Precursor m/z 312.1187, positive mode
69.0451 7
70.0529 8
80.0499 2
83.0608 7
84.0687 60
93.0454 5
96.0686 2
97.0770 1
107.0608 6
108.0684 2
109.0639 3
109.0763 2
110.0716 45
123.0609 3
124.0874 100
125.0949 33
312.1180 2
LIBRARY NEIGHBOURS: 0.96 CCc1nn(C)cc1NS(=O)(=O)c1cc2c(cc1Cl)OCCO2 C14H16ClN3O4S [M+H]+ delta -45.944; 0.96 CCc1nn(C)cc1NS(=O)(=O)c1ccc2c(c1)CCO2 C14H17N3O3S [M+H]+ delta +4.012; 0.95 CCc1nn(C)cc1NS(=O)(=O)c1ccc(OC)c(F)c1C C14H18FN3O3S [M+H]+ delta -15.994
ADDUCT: [M+H]+
CANDIDATE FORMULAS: C14H18FN3O2S (+3.4 ppm), C11H22NO7P (-6.3 ppm), C11H22FN3O2S2 (-7.5 ppm); 42 CHNOPSFCl formulas within 10 ppm
FORMULA: C14H18FN3O2S
GROUPS: sulfonamide, benzene ring, pyrazole, aryl fluoride
SMILES: CCc1nn(C)cc1NS(=O)(=O)c1cc(C)c(F)c(C)c1
NAME: N-(3-ethyl-1-methyl-1H-pyrazol-4-yl)-4-fluoro-3,5-dimethylbenzene-1-sulfonamide
INSTRUMENT: Bruker timsTOF Pro 2
COLLISION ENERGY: 40 eV
